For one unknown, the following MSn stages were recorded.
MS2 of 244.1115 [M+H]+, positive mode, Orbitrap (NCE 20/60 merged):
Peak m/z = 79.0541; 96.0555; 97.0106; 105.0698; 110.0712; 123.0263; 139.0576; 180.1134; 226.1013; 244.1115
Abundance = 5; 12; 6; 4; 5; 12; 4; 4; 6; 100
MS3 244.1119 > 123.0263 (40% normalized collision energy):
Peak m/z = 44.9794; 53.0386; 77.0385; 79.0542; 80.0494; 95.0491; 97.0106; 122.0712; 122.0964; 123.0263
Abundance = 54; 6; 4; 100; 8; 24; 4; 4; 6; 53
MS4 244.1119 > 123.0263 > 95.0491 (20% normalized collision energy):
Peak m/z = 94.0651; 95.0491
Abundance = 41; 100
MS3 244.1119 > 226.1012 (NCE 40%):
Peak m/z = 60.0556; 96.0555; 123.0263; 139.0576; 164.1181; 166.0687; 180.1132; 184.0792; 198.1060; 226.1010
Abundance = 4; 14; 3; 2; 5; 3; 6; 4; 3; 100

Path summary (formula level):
C10H18N3O2S+ -(C3H11N3O2)-> C7H7S+
C10H18N3O2S+ -(H2O)-> C10H16N3OS+
1. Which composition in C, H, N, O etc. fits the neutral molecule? C10H17N3O2S
2. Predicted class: Organoheterocyclic compounds / Biotin and derivatives
3. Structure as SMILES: NC1=NC2C(CSC2CCCCC(=O)O)N1
